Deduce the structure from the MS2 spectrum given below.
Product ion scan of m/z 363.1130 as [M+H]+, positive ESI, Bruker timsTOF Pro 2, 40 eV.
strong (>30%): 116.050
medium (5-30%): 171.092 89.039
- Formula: C16H18N4O4S
- Identify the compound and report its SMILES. C1(CNS(=O)(=O)Cc2cccc(C#N)c2)CCC(c2nc(C)no2)O1
